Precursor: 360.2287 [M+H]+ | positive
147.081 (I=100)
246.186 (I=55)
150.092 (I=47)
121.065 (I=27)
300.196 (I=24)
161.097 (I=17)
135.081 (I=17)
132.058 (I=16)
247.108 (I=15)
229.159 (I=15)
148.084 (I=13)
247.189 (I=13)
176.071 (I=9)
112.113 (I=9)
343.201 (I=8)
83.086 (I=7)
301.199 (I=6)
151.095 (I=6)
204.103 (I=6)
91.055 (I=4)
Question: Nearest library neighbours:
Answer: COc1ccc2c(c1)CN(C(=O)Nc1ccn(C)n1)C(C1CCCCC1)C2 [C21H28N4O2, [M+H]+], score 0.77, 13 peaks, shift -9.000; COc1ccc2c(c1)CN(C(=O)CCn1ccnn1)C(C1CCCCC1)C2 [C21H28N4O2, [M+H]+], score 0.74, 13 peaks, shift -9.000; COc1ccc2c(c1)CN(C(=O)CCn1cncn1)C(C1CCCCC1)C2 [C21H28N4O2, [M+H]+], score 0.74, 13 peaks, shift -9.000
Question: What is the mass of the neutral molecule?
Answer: 359.2209
Question: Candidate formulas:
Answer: C20H29N3O3 (+1.5 ppm), C16H33F3NO2P (+3.7 ppm), C15H30ClN7O (+3.9 ppm), C15H29F4N3O2 (+5.1 ppm), C15H27F2N7O (-8.6 ppm); 28 CHNOPSFCl formulas within 10 ppm
Question: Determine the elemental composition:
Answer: C20H29N3O3
Question: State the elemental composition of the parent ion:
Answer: C20H30N3O3+
Question: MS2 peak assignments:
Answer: 300.196 C19H26NO2+, 247.108 C13H15N2O3+, 246.186 C16H24NO+, 161.097 C11H13O+, 150.092 C9H12NO+, 147.081 C10H11O+, 135.081 C9H11O+, 121.065 C8H9O+
Question: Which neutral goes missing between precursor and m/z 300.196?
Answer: CH4N2O
Question: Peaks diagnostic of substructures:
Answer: 121.065 = methoxybenzyl
Question: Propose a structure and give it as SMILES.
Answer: COc1ccc2c(c1)CN(C(=O)CCNC(N)=O)C(C1CCCCC1)C2
Question: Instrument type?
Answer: Bruker timsTOF Pro 2
Question: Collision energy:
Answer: 40 eV
Question: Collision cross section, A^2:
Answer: 194.2
